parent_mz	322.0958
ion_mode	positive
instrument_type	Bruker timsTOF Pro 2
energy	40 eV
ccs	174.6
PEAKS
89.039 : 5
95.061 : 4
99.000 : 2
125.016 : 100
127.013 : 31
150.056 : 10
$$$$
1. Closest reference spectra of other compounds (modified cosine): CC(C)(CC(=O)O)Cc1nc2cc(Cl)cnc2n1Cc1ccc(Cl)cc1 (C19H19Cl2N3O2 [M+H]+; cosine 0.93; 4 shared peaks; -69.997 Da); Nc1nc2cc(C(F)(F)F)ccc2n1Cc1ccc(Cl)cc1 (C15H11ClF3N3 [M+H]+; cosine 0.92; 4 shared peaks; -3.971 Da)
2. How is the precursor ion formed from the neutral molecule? [M+H]+
3. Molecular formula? C15H16ClN3O3
4. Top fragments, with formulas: 125.016 C7H6Cl+; 95.061 C5H7N2+; 89.039 C7H5+
5. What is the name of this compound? 2-{N-[(4-chlorophenyl)methyl]-2-(4-methyl-1H-pyrazol-1-yl)acetamido}acetic acid
6. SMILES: Cc1cnn(CC(=O)N(CC(=O)O)Cc2ccc(Cl)cc2)c1
